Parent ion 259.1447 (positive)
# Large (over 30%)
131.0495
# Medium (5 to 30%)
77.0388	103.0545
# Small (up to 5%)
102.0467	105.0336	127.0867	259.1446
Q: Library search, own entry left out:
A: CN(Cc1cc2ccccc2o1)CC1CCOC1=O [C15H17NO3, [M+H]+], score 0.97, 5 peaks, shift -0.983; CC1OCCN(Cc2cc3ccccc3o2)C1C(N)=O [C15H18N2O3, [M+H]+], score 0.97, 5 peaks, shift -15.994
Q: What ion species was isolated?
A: [M+H]+
Q: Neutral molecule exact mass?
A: 258.1368
Q: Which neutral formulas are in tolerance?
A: C7H20ClFN6O (+1.2 ppm), C15H18N2O2 (+2.3 ppm), C10H19ClN6 (+5.6 ppm); 13 CHNOPSFCl formulas within 10 ppm
Q: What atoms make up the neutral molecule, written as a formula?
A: C15H18N2O2
Q: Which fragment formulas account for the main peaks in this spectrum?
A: 131.0495 C9H7O+, 103.0545 C8H7+, 77.0388 C6H5+
Q: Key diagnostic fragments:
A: 77.0388 = phenyl
Q: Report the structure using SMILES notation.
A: CC1CN(Cc2cc3ccccc3o2)CC1C(N)=O
Q: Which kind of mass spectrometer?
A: Bruker timsTOF Pro 2
Q: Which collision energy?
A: 20/40/60 eV combined
Q: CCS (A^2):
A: 160.8
